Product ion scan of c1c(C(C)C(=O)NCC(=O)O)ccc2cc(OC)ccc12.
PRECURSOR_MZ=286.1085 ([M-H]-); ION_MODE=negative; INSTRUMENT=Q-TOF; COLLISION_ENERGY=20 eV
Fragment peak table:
Major, above 30% of base peak | 74.0250,227.0955,286.1089
Moderate, 5-30% | 185.0965,242.1189
Minor, below 5% | 184.0893,199.1123
Collision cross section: 181.9
